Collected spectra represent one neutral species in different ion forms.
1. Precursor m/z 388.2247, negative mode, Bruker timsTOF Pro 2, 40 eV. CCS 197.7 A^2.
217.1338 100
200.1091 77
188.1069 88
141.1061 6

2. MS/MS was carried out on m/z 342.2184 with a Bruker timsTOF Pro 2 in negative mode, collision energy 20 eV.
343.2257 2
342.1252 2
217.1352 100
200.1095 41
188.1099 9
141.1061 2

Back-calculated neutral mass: 343.2265 from 388.2247 as [M+HCOO]-, 343.2257 from 342.2184 as [M-H]-.
FORMULA	C20H29N3O2
FRAGMENTS	from the [M+HCOO]- precursor, 217.1338 C13H17N2O-; 200.1091 C13H14NO-; 188.1069 C12H14NO-
NAME	3-[(cyclohexylcarbamoyl)amino]-N-[(1-phenylcyclopropyl)methyl]propanamide
SMILES	O=C(CCNC(=O)NC1CCCCC1)NCC1(c2ccccc2)CC1
